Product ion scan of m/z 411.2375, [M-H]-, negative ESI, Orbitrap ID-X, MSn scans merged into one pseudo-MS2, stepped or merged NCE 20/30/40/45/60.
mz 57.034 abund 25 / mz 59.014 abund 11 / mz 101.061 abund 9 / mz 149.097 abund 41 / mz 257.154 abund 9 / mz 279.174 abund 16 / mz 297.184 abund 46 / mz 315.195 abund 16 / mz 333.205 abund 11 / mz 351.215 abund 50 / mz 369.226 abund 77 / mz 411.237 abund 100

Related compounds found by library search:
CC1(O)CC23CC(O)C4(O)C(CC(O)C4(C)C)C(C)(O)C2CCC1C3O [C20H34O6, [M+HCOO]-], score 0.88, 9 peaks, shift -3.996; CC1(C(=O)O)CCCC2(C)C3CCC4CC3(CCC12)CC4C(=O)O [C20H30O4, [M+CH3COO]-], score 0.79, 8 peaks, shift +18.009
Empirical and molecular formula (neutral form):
C22H36O7
Diagnostic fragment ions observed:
59.014 = acetate or sugar cross-ring ion
Chemical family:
Diterpenoids
Translate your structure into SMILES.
C12CCC3C(C)(O)C4CC(O)C(C)(C)C4(O)C(O)CC3(CC1(C)O)C2OC(C)=O
What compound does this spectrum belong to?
Grayanotoxin i
In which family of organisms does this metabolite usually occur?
Ericaceae
